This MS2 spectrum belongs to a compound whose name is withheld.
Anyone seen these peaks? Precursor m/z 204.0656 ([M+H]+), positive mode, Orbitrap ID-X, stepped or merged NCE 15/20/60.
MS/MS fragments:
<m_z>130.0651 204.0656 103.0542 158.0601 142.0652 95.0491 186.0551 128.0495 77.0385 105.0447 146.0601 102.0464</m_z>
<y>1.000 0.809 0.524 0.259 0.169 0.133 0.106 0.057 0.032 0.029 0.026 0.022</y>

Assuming [M+H]+, what neutral mass results? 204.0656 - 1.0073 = 203.0583 Da.
Within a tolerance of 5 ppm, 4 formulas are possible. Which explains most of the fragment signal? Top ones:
C11H9NO3 +0.4 ppm, 99%
C9H11F2NS +1.5 ppm, 24%
C6H12F3NOS -4.2 ppm, 0%
C6H10ClN5O +4.6 ppm, 7%
Evidence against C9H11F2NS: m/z 158.0601 is matched only by C10H8NO+ from C11H9NO3.
Given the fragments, C11H9NO3 is the most plausible formula (+0.4 ppm; RDBE 8).
Can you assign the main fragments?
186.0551 C11H8NO2+, loss of water (H2O)
158.0601 C10H8NO+, loss of formic acid (or H2O + CO) (CH2O2)
142.0652 C10H8N+, loss of CH2O3
130.0651 C9H8N+, loss of C2H2O3
128.0495 C9H6N+, loss of C2H4O3
For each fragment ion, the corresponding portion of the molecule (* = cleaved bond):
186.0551 *C(=O)c1c[nH]c2c(C)cccc2c1=O
158.0601 *c1c[nH]c2c(C)cccc2c1=O
The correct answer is 4-hydroxy-8-methylquinoline-3-carboxylic acid, C11H9NO3, SMILES Cc1cccc2c(=O)c(C(=O)O)c[nH]c12.
